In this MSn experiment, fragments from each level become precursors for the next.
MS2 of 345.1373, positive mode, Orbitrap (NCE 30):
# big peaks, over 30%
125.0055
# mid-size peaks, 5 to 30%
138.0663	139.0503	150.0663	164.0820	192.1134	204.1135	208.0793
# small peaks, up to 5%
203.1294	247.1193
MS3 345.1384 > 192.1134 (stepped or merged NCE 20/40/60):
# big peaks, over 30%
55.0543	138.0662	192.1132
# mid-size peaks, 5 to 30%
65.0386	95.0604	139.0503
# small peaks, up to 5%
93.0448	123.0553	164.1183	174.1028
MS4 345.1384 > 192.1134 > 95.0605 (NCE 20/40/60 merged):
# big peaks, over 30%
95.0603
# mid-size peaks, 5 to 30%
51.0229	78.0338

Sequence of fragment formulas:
C17H21N4O2S+ -(C7H7NOS)-> C10H14N3O+ -(C5H7NO)-> C5H7N2+
- In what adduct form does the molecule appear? [M+H]+
- Assigned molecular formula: C17H20N4O2S
- Annotated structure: Cc1ccc(C(=O)NC(C)C2CN(C(=O)c3ccc(C)s3)C2)nn1
